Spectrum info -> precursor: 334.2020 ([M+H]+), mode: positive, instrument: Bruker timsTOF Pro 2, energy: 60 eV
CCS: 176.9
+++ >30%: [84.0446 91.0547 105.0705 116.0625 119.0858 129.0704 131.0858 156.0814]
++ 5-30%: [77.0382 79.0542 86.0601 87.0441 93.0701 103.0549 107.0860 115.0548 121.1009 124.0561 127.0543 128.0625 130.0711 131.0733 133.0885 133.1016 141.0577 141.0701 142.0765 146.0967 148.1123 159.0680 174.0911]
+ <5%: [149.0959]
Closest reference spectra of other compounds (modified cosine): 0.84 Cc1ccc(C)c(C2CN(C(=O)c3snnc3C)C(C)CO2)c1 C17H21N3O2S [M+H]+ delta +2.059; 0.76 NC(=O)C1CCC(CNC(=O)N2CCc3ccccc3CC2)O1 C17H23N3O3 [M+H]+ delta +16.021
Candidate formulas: C19H27NO4 (+2.1 ppm), C16H31NO4S (-8.0 ppm), C14H25F2N5O2 (-8.7 ppm); 20 CHNOPSFCl formulas within 10 ppm
Neutral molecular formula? C19H27NO4
The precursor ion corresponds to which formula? C19H28NO4+
Single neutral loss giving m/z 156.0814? C8H18O4
Which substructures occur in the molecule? amide, benzene ring, morpholine
Structure, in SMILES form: Cc1ccc(C)c(C2CN(C(=O)CC3OCCCO3)C(C)CO2)c1
